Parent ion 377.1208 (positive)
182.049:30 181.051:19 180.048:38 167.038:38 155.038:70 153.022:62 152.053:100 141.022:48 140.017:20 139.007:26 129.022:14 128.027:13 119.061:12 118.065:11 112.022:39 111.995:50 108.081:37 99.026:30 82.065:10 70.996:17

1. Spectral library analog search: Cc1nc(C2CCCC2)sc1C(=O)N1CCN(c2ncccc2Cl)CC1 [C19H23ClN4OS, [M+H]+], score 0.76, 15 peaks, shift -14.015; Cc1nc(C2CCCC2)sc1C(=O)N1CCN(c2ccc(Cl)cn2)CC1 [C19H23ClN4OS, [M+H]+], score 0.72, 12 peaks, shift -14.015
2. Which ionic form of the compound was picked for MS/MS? [M+H]+
3. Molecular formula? C18H21ClN4OS
4. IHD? 10
5. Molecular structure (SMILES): Cc1nc(CC2CC2)sc1C(=O)N1CCN(c2ncccc2Cl)CC1
6. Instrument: Bruker timsTOF Pro 2
7. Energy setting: 60 eV
8. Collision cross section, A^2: 196.2
